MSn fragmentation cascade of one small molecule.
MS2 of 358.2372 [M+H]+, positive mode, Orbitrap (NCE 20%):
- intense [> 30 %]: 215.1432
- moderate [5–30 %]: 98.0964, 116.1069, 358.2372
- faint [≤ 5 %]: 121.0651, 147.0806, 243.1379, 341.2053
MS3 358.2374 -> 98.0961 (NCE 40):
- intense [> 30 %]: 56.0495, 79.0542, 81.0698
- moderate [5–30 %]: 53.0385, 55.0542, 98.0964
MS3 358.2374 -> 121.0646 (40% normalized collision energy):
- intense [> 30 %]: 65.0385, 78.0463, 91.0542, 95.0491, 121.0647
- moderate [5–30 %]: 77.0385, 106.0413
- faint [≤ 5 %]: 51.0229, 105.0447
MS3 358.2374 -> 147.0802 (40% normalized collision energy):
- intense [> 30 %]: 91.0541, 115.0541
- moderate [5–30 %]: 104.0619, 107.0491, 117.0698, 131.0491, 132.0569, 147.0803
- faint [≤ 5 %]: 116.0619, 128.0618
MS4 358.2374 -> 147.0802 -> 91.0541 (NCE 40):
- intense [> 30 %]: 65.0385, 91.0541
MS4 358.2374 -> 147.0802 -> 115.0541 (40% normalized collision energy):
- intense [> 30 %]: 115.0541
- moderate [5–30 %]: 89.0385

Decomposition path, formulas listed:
C22H32NO3+ -(C16H20O3)-> C6H12N+
C22H32NO3+ -(C14H23NO2)-> C8H9O+
C22H32NO3+ -(C12H21NO2)-> C10H11O+ -(C3H4O)-> C7H7+
C22H32NO3+ -(C12H21NO2)-> C10H11O+ -(CH4O)-> C9H7+
FORMULA	C22H31NO3
SMILES	COc1cccc(CC2(C(=O)NC3CCCCC3O)CC3CCC2C3)c1
